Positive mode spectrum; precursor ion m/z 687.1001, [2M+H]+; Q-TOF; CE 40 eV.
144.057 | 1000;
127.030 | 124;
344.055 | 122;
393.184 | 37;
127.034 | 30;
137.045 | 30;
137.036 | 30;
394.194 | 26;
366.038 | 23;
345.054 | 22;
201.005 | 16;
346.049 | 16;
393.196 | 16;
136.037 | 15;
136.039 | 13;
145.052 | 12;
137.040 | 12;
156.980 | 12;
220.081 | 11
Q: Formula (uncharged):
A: C13H14FN3O3S2
Q: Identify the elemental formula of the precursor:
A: C26H29F2N6O6S4+
Q: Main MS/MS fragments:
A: 144.057 C5H7FN3O+; 127.030 C5H4FN2O+
Q: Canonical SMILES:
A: n1[nH]c(C)c(F)c1C(=O)NC1CC(C)S(=O)(=O)c2sccc21
